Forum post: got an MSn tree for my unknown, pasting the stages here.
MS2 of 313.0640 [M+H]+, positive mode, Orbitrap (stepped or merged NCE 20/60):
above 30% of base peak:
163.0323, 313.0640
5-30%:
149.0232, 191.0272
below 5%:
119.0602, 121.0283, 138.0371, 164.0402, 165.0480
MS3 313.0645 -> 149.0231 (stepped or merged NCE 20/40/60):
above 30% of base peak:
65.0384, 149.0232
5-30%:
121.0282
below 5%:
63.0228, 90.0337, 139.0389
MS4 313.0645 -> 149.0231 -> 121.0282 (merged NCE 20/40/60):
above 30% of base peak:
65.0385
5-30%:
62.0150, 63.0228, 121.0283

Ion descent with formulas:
C16H13N2O3S+ -(C8H8N2S)-> C8H5O3+ -(CO)-> C7H5O2+
Question: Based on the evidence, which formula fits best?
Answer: C16H12N2O3S
Question: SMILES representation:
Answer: Cc1ccc2c(N)c(C(=O)c3ccc4c(c3)OCO4)sc2n1
